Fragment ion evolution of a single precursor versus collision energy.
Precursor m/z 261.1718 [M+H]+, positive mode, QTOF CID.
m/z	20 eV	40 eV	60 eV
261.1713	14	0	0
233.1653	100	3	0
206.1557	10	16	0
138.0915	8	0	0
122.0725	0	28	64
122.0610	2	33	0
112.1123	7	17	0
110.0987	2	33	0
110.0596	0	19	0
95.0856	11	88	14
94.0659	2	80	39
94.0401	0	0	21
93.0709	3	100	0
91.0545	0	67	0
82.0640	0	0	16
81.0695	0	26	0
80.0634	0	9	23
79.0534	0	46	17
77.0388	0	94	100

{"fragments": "122.0725 C6H8N3+, 122.0610 C7H8NO+, 112.1123 C7H14N+, 110.0596 C6H8NO+, 95.0856 C7H11+, 94.0659 C6H8N+, 94.0401 C4H4N3+, 93.0709 C7H9+", "formula": "C14H20N4O", "name": "5-(3-cyclobutylazetidine-1-carbonyl)-4,5,6,7-tetrahydro-1H-1,2,3-benzotriazole", "smiles": "O=C(C1CCc2[nH]nnc2C1)N1CC(C2CCC2)C1"}
